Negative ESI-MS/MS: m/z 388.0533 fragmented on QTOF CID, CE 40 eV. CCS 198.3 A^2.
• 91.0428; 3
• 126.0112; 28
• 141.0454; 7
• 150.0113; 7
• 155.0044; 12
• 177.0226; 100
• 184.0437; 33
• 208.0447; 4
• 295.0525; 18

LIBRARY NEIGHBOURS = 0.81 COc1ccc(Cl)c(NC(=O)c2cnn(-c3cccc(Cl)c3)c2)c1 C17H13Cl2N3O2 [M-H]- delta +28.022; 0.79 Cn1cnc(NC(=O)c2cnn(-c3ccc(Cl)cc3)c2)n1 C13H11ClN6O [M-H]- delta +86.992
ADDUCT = [M-H]-
NEUTRAL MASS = 389.0601
CANDIDATE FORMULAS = C13H13F2N5O5S (+0.1 ppm), C18H16ClN3O3S (+1.3 ppm), C14H9F2N9OS (-3.4 ppm), C24H11N3OS (-4.4 ppm), C17H13F2N5S2 (+6.5 ppm); 187 CHNOPSFCl formulas within 10 ppm
FORMULA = C18H16ClN3O3S
SMILES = CCS(=O)(=O)c1cccc(NC(=O)c2cnn(-c3cccc(Cl)c3)c2)c1
NAME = 1-(3-chlorophenyl)-N-[3-(ethanesulfonyl)phenyl]-1H-pyrazole-4-carboxamide
